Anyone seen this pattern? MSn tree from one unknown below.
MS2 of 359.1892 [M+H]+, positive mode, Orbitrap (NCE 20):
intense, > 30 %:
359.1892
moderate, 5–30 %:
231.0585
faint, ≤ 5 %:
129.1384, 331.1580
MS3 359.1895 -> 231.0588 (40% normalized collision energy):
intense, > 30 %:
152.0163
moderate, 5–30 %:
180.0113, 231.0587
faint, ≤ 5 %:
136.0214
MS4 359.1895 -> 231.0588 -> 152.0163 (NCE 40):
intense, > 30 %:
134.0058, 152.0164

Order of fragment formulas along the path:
C19H27N4OS+ -(C7H16N2)-> C12H11N2OS+
Question: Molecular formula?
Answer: C19H26N4OS
Question: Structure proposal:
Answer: CC(C)N1CCN(C2CCN(C(=O)c3nccc4ccsc34)C2)CC1
